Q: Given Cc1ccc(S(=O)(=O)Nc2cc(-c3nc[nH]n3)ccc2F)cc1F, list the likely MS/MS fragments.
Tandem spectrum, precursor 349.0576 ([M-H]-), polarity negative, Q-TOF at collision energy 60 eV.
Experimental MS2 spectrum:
High: 135.0360,149.0423,176.0498,177.0578 [C8H6FN4-]. Mid: 109.0450 [C7H6F-],115.0298,121.0327,127.0302 [C8H3N2-],128.0377 [C8H4N2-],129.0324,129.0455,156.0439,157.0518 [C8H5N4-],175.0418 [C8H4FN4-],223.0673,307.0356.
